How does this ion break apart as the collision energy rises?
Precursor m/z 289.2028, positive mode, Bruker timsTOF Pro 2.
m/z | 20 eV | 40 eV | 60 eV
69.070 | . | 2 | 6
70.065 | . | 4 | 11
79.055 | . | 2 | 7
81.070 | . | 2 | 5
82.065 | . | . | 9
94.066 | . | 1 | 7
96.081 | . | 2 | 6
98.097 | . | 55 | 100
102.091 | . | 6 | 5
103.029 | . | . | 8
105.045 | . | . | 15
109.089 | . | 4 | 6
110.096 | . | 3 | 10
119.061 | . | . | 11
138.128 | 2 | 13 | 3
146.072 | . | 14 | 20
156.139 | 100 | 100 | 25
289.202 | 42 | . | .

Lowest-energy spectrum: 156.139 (C9H18NO+) on top. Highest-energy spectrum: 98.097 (C6H12N+) on top.
Which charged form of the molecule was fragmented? [M+H]+
Peak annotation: 156.139 C9H18NO+, 146.072 C8H8N3+, 138.128 C9H16N+, 119.061 C7H7N2+, 110.096 C7H12N+, 105.045 C6H5N2+, 98.097 C6H12N+, 70.065 C4H8N+
Formula: C16H24N4O
Candidate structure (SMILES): CC(O)CN1CCC(CN(C)c2ncccc2C#N)CC1
